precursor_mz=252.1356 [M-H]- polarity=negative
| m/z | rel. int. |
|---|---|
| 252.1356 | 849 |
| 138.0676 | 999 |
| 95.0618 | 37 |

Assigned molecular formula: C12H19N3O3
What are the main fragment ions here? 138.0676 C6H8N3O-; 95.0618 C5H7N2-
IHD? 5
Which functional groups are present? carboxylic acid, amide, pyrazole
What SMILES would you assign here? CCn1cc(C(=O)NC(C)(CC)CC(=O)O)cn1
Instrument: Bruker timsTOF Pro 2
CE: 20/40/60 eV combined
Collision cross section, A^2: 164.6
